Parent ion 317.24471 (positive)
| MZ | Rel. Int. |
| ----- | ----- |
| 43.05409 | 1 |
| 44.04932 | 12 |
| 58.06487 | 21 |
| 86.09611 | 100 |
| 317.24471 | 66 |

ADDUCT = [M+H]+
FORMULA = C17H28N6
PRECURSOR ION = C17H29N6+
GROUPS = tertiary amine; pyrimidine
SMILES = CCCN(C)Cc1nc2nc(C)cc(N3CCCCCC3)n2n1
NAME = {[7-(AZEPAN-1-YL)-5-METHYL-[1,2,4]TRIAZOLO[1,5-A]PYRIMIDIN-2-YL]METHYL}(METHYL)PROPYLAMINE
INSTRUMENT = Orbitrap ID-X
COLLISION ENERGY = NCE 20/30/60 merged
